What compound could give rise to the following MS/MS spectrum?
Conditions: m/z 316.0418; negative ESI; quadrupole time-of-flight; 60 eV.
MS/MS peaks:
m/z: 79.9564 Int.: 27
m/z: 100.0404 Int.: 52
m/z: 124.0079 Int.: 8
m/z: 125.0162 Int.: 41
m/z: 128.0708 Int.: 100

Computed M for [M-H]-: 316.0418 + 1.0073 = 317.0491
Formula: C13H16ClNO4S, +0.7 ppm, RDBE 6 (one of 72 candidates at 10 ppm).
Annotated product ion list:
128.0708 C6H10NO2-, loss of C7H5ClO2S
125.0162 C7H6Cl-, loss of C6H9NO4S
124.0079 C2H6NO3S-, loss of C11H9ClO
100.0404 C4H6NO2-, loss of C9H9ClO2S
79.9564 O3S-, loss of C13H15ClNO
Explained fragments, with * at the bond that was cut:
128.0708 *N(CC(=O)O)C1CCC1
125.0162 *Cc1ccccc1Cl
Result: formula C13H16ClNO4S, SMILES O=C(O)CN(C1CCC1)S(=O)(=O)Cc1ccccc1Cl
